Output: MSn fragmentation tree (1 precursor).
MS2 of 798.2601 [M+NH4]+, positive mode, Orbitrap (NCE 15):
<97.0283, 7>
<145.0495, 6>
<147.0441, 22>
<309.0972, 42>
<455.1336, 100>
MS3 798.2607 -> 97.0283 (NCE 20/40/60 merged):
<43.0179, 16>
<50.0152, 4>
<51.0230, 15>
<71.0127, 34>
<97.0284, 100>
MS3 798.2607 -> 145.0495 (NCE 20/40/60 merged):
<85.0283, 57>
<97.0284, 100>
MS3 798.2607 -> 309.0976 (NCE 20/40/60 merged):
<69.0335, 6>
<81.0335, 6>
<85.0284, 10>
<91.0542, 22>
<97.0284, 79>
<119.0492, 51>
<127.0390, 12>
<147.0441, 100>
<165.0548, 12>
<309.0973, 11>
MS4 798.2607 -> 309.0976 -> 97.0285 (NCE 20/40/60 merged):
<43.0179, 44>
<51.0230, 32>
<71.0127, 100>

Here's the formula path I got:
C39H44NO17+ -(C34H39NO15)-> C5H5O2+
C39H44NO17+ -(C33H35NO13)-> C6H9O4+
C39H44NO17+ -(C24H27NO10)-> C15H17O7+ -(C10H12O5)-> C5H5O2+
Q: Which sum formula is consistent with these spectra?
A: C39H40O17
Q: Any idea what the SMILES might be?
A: O=C(C=Cc1ccc(O)cc1)OCC1OC(OC2(CO)OC(CO)C(OC(=O)C=Cc3ccc(O)cc3)C2O)C(OC(=O)C=Cc2ccc(O)cc2)C(O)C1O
Q: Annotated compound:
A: Myricadenin A
